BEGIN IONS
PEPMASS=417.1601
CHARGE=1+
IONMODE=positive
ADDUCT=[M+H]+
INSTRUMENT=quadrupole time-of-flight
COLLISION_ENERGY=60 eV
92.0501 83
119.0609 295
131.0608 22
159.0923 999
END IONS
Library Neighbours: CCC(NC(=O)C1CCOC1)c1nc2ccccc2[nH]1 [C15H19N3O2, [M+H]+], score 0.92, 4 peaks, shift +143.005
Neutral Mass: 416.1518
Formula: C20H24N4O4S
Precursor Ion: C20H25N4O4S+
Fragments: 159.0923 C10H11N2+; 119.0609 C7H7N2+
Rdbe: 11
Groups: amide; sulfonamide; benzene ring; pyrrolidine; furan; imidazole
Smiles: Cc1oc(C(=O)NC(C)(C)c2nc3ccccc3[nH]2)cc1S(=O)(=O)N1CCCC1
Name: N-[2-(1H-1,3-benzodiazol-2-yl)propan-2-yl]-5-methyl-4-(pyrrolidine-1-sulfonyl)furan-2-carboxamide
